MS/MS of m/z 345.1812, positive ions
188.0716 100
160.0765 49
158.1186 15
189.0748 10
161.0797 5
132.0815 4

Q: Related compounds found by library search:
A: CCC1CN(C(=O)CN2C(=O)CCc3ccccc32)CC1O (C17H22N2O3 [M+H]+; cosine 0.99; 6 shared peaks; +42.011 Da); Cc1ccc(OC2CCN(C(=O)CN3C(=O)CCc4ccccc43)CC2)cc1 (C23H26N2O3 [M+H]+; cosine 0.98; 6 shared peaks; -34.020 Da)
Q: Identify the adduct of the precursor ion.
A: [M+H]+
Q: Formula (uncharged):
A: C19H24N2O4
Q: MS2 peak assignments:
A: 188.0716 C11H10NO2+; 160.0765 C10H10NO+; 158.1186 C8H16NO2+
Q: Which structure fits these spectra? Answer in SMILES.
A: O=C(O)CCC1CCN(C(=O)CN2C(=O)CCc3ccccc32)CC1
Q: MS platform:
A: Bruker timsTOF Pro 2
Q: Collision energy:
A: 20 eV
Q: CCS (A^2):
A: 183.8
